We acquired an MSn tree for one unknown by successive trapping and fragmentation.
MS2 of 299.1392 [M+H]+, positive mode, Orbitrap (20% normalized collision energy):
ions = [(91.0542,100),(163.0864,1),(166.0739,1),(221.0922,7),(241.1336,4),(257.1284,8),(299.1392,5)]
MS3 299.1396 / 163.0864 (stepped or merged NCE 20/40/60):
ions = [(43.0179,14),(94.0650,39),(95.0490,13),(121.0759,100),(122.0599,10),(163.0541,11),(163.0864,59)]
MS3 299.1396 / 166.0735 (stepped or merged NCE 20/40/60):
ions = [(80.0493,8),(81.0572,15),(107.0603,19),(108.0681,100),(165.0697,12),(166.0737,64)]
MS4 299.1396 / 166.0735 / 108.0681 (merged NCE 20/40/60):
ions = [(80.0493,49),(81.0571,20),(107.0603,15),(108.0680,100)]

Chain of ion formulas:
C17H19N2O3+, minus C8H8O2 gives C9H11N2O+
C17H19N2O3+, minus C9H9O gives C8H10N2O2+, minus C2H2O2 gives C6H8N2+
{"formula": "C17H18N2O3", "smiles": "c1cccc(COCC(=O)Nc2ccc(NC(C)=O)cc2)c1"}
